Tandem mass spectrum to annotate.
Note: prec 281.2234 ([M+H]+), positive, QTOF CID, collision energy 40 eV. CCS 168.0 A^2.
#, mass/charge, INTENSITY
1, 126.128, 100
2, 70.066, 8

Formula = C16H28N2O2
Smiles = CC(C)CN1CCCC1C(=O)N1CCOC2CCCC21
Name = rac-2-[(4aR,7aS)-octahydrocyclopenta[b][1,4]oxazine-4-carbonyl]-1-(2-methylpropyl)pyrrolidine
